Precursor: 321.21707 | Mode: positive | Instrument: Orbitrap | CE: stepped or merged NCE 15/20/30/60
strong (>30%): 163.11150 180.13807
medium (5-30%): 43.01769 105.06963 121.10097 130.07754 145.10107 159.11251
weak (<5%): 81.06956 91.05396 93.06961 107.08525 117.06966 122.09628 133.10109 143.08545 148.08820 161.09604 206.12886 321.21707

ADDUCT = [M+H]+
NEUTRAL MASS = 320.2100
PRECURSOR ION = C18H29N2O3+
FRAGMENTS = 180.13807 C11H18NO+; 163.11150 C11H15O+; 145.10107 C11H13+; 105.06963 C8H9+; 43.01769 C2H3O+
FORMULA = C18H28N2O3
RDBE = 6
GROUPS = alcohol, urea, furan
SMILES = Cc1cc2c(o1)CC(C)(C)CC2NC(=O)NC1CCC(O)CC1
